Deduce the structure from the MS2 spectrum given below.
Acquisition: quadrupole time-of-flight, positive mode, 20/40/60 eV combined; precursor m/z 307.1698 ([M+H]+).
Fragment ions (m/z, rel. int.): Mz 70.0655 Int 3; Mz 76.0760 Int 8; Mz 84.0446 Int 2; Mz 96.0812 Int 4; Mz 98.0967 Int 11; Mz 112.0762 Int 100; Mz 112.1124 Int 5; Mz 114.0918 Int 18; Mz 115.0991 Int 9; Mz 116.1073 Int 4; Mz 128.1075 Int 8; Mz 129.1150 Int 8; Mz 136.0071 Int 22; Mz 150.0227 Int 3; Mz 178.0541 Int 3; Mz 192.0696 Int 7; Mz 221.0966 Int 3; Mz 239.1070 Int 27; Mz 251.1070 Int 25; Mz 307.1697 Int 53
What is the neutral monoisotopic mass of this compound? 306.1613
Mass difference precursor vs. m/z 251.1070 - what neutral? C4H8
Predicted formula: C13H26N2O4S
SMILES: CC1CN(S(=O)(=O)N2CCOC(C(C)C)C2)CC(C)O1
